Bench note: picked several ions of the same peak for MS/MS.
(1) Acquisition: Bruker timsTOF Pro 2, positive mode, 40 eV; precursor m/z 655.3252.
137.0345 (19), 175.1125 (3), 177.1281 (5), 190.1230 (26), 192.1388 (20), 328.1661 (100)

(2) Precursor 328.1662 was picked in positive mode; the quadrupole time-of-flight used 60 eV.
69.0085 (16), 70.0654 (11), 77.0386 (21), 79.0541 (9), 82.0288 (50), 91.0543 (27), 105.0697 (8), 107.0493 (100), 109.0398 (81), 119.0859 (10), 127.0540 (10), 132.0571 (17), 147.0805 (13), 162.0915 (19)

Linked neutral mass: 327.1590 from 655.3252 as [2M+H]+, 327.1589 from 328.1662 as [M+H]+
1. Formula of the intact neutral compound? C18H21N3O3
2. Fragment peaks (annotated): from the [M+H]+ precursor, 109.0398 C5H5N2O+; 107.0493 C7H7O+; 91.0543 C7H7+; 82.0288 C4H4NO+; 77.0386 C6H5+
3. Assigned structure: CCOc1ccc(C2CCCN2C(=O)Cn2cccnc2=O)cc1
